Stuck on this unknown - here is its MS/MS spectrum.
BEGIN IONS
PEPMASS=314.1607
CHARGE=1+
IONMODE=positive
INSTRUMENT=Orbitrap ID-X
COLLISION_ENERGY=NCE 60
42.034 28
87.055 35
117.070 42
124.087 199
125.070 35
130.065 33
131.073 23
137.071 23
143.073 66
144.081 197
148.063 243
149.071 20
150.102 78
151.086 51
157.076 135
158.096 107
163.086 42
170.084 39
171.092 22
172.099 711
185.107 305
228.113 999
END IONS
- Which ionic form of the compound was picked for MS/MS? [M+H]+
- Elemental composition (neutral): C16H19N5O2
- Identify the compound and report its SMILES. Cn1nccc1-c1ccc(CCNC(=O)N2CCNC2=O)cc1
